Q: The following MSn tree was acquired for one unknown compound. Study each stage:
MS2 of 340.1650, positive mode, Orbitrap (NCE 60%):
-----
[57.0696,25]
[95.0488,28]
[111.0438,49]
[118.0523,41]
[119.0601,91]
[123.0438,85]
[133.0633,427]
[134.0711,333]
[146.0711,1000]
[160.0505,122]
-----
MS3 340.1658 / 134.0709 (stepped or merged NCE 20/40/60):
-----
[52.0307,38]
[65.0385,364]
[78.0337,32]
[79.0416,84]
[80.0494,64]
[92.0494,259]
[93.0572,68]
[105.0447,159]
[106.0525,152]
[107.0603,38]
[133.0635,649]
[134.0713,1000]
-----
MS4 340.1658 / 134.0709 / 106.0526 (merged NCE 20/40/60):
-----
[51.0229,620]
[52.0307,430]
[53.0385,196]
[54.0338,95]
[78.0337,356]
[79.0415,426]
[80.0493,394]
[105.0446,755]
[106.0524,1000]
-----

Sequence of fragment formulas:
C19H22N3O3+, minus C12H14O3 gives C7H8N3+, minus CH2N gives C6H6N2+
Adduct:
[M+H]+
So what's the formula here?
C19H21N3O3
Any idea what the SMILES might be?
c1(OCCCC)cccc(OCC(=O)Nc2nc3ccccc3[nH]2)c1
